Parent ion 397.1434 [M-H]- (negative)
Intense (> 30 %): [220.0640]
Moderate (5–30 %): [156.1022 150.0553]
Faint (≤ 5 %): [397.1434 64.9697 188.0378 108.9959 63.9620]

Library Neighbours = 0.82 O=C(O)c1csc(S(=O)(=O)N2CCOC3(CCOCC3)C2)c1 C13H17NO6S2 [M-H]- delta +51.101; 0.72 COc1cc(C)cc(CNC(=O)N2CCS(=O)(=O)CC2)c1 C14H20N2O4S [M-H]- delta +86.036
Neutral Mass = 398.1512
Formula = C18H26N2O6S
Fragments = 220.0640 C8H14NO4S-; 156.1022 C8H14NO2-; 150.0553 C8H8NO2-; 64.9697 HO2S-
Smiles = CCOC(=O)C1CCN(S(=O)(=O)CCNC(=O)c2ccc(OC)cc2)CC1
Instrument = Orbitrap ID-X
Collision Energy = NCE 20%
